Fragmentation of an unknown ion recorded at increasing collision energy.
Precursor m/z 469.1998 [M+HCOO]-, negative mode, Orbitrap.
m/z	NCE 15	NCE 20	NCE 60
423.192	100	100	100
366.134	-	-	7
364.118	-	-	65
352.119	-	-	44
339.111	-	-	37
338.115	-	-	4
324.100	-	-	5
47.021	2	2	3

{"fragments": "423.192 C25H23N6O-", "formula": "C25H24N6O", "name": "meta-Hoechst", "smiles": "CN1CCN(c2ccc3nc(-c4ccc5nc(-c6cccc(O)c6)[nH]c5c4)[nH]c3c2)CC1"}
